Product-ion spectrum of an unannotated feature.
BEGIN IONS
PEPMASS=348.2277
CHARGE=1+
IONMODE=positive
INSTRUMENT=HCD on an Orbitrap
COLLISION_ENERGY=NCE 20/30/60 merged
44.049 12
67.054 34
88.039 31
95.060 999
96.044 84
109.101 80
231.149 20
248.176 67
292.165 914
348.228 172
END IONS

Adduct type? [M+H]+. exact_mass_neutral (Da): 347.2209. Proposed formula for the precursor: C19H30N3O3+. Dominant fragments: 292.165 C15H22N3O3+, 96.044 C5H6NO+, 95.060 C5H7N2+. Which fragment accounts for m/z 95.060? C5H7N2+. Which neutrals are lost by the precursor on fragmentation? C4H8 (butene) to 292.165. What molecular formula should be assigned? C19H29N3O3. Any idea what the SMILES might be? CC(NC(=O)OC(C)(C)C)C1CCC(C(=O)Nc2ccncc2)CC1.
